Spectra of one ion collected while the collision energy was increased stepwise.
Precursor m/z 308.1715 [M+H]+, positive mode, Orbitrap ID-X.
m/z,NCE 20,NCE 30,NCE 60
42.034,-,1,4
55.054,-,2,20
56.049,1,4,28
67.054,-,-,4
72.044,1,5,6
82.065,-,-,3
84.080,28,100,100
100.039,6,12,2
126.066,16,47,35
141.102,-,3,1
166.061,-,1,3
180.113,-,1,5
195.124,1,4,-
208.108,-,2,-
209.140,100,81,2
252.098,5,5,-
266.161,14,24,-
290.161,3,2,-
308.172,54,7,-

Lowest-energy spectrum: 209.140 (C10H17N4O+) on top. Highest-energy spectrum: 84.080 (C5H10N+) on top.
- Peak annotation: 266.161 C12H20N5O2+, 209.140 C10H17N4O+, 126.066 C5H8N3O+, 100.039 C4H6NO2+, 84.080 C5H10N+, 56.049 C3H6N+, 55.054 C4H7+
- From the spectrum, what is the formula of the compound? C14H21N5O3
- Propose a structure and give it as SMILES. COc1nccnc1NC1CCN(C(=O)CNC(C)=O)CC1
- Exam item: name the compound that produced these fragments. N-(2-{4-[(3-METHOXYPYRAZIN-2-YL)AMINO]PIPERIDIN-1-YL}-2-OXOETHYL)ACETAMIDE
